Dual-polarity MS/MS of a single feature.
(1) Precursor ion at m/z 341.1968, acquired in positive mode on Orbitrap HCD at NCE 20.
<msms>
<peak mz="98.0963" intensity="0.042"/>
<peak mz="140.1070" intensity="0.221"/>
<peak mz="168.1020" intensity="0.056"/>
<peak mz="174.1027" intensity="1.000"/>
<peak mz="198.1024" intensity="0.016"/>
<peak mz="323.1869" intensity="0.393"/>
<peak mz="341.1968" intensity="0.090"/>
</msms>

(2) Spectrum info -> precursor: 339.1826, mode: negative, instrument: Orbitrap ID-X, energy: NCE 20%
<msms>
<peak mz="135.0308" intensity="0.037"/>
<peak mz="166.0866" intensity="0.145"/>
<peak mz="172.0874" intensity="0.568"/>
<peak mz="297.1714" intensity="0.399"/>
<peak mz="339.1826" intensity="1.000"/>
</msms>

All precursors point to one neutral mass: 340.1895 from 341.1968 as [M+H]+; 340.1899 from 339.1826 as [M-H]-.
Neutral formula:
C19H24N4O2
Top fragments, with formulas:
from the [M+H]+ precursor, 323.1869 C19H23N4O+, 174.1027 C10H12N3+, 168.1020 C9H14NO2+, 140.1070 C8H14NO+, 98.0963 C6H12N+
In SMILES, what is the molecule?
c1c(NC(=O)C2(NC(C)=O)CCCCC2)nn(-c2ccccc2)c1C
